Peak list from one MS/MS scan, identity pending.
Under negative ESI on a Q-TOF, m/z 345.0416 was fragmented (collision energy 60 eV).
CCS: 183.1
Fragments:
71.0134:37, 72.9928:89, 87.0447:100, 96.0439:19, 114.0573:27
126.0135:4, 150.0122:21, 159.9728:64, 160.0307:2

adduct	[M-H]-
neutral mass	346.0487
precursor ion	C14H15Cl2N2O4-
fragments	159.9728 C6H4Cl2N-; 72.9928 C2HO3-; 71.0134 C3H3O2-
formula	C14H16Cl2N2O4
rdbe	7
groups	carboxylic acid; amide; aniline nitrogen; benzene ring; piperazine; aryl chloride
smiles	O=C(O)COCC(=O)N1CCN(c2ccc(Cl)cc2Cl)CC1
name	2-{2-[4-(2,4-dichlorophenyl)piperazin-1-yl]-2-oxoethoxy}acetic acid
